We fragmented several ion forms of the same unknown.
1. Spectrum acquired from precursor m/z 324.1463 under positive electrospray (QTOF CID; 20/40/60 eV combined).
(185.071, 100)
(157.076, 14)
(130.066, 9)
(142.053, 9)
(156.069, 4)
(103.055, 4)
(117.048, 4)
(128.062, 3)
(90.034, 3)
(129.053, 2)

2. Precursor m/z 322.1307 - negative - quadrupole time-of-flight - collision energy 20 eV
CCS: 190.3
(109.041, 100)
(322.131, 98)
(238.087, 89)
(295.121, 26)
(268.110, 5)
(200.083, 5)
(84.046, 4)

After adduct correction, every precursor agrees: 323.1390 from 324.1463 as [M+H]+, 323.1380 from 322.1307 as [M-H]-.
1. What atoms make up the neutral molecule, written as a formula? C17H17N5O2
2. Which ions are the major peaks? from the [M-H]- precursor, 295.121 C16H15N4O2-; 200.083 C11H10N3O-; 109.041 C5H5N2O-
3. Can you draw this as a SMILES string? Cc1cnn(-c2ccc(C(=O)NCc3nnc(C4CC4)o3)cc2)c1
